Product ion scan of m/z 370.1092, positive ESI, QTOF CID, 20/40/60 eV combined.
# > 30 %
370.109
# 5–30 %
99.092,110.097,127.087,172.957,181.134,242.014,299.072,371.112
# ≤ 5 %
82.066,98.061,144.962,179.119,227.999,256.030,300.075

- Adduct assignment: [M+H]+
- Molecular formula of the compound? C17H21Cl2N3O2
- Structure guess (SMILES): CN1CCC(N2CCC(NC(=O)c3cc(Cl)ccc3Cl)CC2)C1=O
